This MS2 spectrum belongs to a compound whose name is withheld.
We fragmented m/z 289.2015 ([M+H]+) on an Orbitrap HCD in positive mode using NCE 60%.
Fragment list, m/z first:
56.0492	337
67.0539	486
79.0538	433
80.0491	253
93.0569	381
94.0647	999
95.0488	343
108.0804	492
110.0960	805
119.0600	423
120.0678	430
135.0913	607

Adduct [M+H]+ -> M = 289.2015 - 1.0073 = 288.1942 Da
5 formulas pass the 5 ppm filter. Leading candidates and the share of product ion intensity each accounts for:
C16H32S2 -1.1 ppm, 8%
C11H24F4N4 +1.8 ppm, 6%
C15H28O5 +1.9 ppm, 8%
C9H21FN10 +2.6 ppm, 87%
C16H24N4O -2.7 ppm, 100%
m/z 95.0488 unexplained by C9H21FN10; explained by C16H24N4O as C6H7O+.
Chosen: C16H24N4O. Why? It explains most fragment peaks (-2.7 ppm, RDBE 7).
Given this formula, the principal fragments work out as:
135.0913 C8H11N2+, loss of C8H14N2O
120.0678 C7H8N2+, loss of C9H17N2O
110.0960 C7H12N+, loss of C9H13N3O
108.0804 C7H10N+, loss of C9H15N3O
94.0647 C6H8N+, loss of C10H17N3O
79.0538 C6H7+, loss of C10H18N4O
67.0539 C5H7+, loss of C11H18N4O
Substructure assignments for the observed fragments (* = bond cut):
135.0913 *Cc1c(C2CC2)cnn1C
120.0678 *c1c(C2CC2)cnn1C
110.0960 *C1NCC12CCCC2
108.0804 *C1NCC12CCCC2
Solution: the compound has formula C16H24N4O and SMILES Cn1ncc(C2CC2)c1CNC(=O)C1NCC12CCCC2.
